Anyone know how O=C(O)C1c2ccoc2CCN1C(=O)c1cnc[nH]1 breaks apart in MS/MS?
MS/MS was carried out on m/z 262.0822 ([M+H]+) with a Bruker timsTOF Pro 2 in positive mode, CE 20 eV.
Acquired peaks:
strong (>30%): 95.0246 122.0610 124.0513 151.0400 168.0665 216.0777
medium (5-30%): 105.0344 107.0499 112.0517 113.0352 123.0451 139.0404 140.0719 150.0560 226.0622 244.0719 262.0832
weak (<5%): 79.0551 109.0293 218.0925
